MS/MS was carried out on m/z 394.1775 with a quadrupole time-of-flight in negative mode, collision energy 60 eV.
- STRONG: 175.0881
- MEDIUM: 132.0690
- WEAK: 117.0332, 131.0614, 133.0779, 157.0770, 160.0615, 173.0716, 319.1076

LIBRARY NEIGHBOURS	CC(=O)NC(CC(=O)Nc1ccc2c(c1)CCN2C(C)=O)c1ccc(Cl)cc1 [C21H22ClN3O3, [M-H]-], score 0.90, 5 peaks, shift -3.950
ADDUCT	[M-H]-
FORMULA	C22H25N3O4
FRAGMENTS	175.0881 C10H11N2O-, 173.0716 C10H9N2O-, 132.0690 C8H8N2-
SMILES	COc1ccc(C(CC(=O)Nc2ccc3c(c2)CCN3C(C)=O)NC(C)=O)cc1
